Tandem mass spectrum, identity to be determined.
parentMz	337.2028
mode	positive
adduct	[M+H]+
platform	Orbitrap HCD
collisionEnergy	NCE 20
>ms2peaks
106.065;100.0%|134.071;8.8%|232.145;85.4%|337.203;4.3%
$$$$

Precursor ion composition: C20H25N4O+
Annotate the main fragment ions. 232.145 C13H18N3O+; 134.071 C7H8N3+; 106.065 C7H8N+
Which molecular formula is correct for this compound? C20H24N4O
Note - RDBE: 11
Structure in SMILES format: CCC(CC)C(=O)Nc1nc2ccccc2n1CCc1ccccn1
